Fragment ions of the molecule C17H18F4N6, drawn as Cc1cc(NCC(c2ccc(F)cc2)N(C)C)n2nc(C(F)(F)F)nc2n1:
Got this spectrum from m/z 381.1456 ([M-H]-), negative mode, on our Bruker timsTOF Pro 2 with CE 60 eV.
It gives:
66.0100, 5 | 91.0300, 6 | 133.0520, 68 | 151.0237, 3 | 158.0475, 3 | 160.0629, 100
Ion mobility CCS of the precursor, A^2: 189.3
